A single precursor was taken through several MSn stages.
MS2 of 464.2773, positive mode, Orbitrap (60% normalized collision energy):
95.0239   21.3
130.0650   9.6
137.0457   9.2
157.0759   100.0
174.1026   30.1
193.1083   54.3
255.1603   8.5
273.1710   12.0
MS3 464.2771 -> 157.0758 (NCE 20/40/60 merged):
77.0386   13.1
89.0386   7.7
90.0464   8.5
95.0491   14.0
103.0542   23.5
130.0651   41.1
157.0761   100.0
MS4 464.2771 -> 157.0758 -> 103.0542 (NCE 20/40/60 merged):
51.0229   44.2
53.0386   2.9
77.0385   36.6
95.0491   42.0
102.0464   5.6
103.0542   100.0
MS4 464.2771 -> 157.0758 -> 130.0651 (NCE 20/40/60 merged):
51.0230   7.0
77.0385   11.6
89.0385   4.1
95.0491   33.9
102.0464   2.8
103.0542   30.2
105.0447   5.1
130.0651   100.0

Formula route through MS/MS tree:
C25H34N7O2+ -(C15H25N5O2)-> C10H9N2+ -(C2H2N2)-> C8H7+
C25H34N7O2+ -(C15H25N5O2)-> C10H9N2+ -(CHN)-> C9H8N+
PRECURSOR_TYPE: [M+H]+
Elemental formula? C25H33N7O2
Any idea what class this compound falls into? Imidazoles
Compound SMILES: CCCCNc1ncc(C(=O)NCc2ccc(-n3ccnc3)cc2)c(NC2CCC(O)CC2)n1
